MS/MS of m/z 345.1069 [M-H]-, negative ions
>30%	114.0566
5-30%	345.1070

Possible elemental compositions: C15H17F3N2O4 (+0.4 ppm), C8H14F4N8O3 (+4.8 ppm), C12H18N4O8 (+4.9 ppm); 89 CHNOPSFCl formulas within 10 ppm
Molecular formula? C15H17F3N2O4
Precursor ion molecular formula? C15H16F3N2O4-
Q: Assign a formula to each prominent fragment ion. 114.0566 C5H8NO2-
Write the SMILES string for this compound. OC(=O)C1CCN(C(=O)NCc2ccccc2OCC(F)(F)F)C1
Which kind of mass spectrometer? Bruker timsTOF Pro 2
Collision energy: 20 eV
Collision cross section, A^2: 182.2
